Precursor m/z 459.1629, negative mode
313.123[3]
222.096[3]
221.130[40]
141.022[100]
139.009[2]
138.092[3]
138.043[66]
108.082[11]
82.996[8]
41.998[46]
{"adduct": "[M-H]-", "formula": "C23H29ClN4O2S", "smiles": "C(C1CCCC1)C(NC(=O)c1ccc(CNc2cc(Cl)cnc2C)s1)C(=O)NC1CC1", "instrument": "Orbitrap ID-X", "collision_energy": "NCE 60%"}
